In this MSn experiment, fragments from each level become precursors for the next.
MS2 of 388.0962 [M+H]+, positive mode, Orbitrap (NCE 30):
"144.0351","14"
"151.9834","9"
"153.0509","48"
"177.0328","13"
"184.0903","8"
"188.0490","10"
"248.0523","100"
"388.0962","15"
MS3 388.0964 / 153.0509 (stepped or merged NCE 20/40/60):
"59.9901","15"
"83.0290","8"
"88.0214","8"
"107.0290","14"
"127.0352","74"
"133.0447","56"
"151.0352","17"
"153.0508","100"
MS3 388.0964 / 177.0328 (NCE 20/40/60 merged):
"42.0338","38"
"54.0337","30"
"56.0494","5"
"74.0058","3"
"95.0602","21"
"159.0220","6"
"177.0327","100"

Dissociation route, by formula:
C16H20F2N3O2S2+, minus C7H13N3O2S2 gives C9H7F2+
1. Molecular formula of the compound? C16H19F2N3O2S2
2. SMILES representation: Cc1nc(S(=O)(=O)N2CCSC(c3cc(F)ccc3F)CC2)cn1C
